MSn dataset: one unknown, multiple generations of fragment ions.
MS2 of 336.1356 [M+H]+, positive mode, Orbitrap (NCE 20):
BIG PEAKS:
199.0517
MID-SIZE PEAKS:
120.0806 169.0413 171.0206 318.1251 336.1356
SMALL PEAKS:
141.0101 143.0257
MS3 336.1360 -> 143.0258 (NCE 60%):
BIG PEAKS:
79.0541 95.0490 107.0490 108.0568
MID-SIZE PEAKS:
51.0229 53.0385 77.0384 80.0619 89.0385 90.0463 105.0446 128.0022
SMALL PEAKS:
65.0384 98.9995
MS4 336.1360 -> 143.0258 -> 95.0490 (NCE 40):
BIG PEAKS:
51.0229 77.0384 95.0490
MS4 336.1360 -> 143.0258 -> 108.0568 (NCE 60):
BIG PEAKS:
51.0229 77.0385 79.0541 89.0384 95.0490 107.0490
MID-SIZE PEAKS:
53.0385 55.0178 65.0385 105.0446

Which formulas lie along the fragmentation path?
C18H23ClNO3+ -(C11H15NO2)-> C7H8ClO+ -(CHCl)-> C6H7O+
C18H23ClNO3+ -(C11H15NO2)-> C7H8ClO+ -(Cl)-> C7H8O+
Provide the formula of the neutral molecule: C18H22ClNO3
Best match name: 2-[(5-chloro-2-ethoxy-3-methoxybenzyl)amino]-1-phenylethanol
SMILES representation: CCOc1c(CNCC(O)c2ccccc2)cc(Cl)cc1OC
